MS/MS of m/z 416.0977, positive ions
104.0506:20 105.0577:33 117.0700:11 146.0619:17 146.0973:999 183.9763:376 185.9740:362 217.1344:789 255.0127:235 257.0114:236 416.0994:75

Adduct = [M+H]+
Neutral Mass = 415.0895
Formula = C20H22BrN3O2
Fragments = 255.0127 C10H12BrN2O+; 217.1344 C13H17N2O+; 183.9763 C7H7BrN+; 146.0973 C10H12N+; 105.0577 C7H7N+
Rdbe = 11
Smiles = CN(CC(=O)Nc1ccc2c(c1)CCC2)CC(=O)Nc1ccccc1Br
Instrument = Bruker timsTOF Pro 2
Collision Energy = stepped 20/40/60 eV
Ccs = 194.2
